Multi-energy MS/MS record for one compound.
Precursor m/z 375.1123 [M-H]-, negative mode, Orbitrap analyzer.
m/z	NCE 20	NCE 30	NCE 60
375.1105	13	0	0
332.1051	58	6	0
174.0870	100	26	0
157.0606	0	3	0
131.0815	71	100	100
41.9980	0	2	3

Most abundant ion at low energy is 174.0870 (C6H12N3O3-); at high energy it is 131.0815 (C5H11N2O2-).
1. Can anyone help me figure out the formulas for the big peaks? 332.1051 C16H18N3O3S-; 174.0870 C6H12N3O3-; 131.0815 C5H11N2O2-
2. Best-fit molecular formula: C17H20N4O4S
3. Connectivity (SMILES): NC(=O)NCCCC(NC(=O)Cc1csc(-c2ccccc2)n1)C(=O)O
